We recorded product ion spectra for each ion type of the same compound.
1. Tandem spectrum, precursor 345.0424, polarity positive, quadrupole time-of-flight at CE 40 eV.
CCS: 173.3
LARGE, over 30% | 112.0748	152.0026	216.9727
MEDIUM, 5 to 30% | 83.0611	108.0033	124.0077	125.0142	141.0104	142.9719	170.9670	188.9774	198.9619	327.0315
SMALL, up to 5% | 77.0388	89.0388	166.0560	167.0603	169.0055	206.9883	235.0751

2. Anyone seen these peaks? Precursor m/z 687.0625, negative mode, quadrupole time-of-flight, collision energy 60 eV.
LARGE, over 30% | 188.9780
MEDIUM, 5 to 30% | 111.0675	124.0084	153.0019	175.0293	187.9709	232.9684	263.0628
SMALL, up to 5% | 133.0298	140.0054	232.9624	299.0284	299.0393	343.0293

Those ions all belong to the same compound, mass 344.0351 from 345.0424 as [M+H]+; 344.0349 from 687.0625 as [2M-H]-.
Which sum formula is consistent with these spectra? C12H13ClN4O4S
Label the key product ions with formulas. from the [M+H]+ precursor, 216.9727 C8H6ClO3S+, 198.9619 C8H4ClO2S+, 188.9774 C7H6ClO2S+, 170.9670 C7H4ClOS+, 141.0104 C7H6ClO+
Report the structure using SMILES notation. N(c1nnn(C)c1C)S(=O)(=O)c1cc(Cl)c(C)c(C(=O)O)c1
Name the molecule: 3-chloro-5-[(1,5-dimethyl-1H-1,2,3-triazol-4-yl)sulfamoyl]-2-methylbenzoic acid
